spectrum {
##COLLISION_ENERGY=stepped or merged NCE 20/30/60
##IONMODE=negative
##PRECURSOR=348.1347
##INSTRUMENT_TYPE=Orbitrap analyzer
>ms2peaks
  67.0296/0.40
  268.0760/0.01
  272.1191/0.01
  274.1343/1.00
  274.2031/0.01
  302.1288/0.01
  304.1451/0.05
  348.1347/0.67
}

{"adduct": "[M-H]-", "candidate_formulas": "C16H23F3NO2P (+0.4 ppm), C14H20N7O2P (+1.1 ppm), C18H21F2N3S (-1.3 ppm), C20H19N3O3 (-1.9 ppm), C13H24F4NO3P (-2.9 ppm); 32 CHNOPSFCl formulas within 5 ppm", "formula": "C20H19N3O3", "precursor_ion": "C20H18N3O3-", "smiles": "C1(C(=O)O)CCOC1c1cncc(-c2cccc(Cn3cccn3)c2)c1", "name": "rac-(2R,3R)-2-(5-{3-[(1H-pyrazol-1-yl)methyl]phenyl}pyridin-3-yl)oxolane-3-carboxylic acid"}
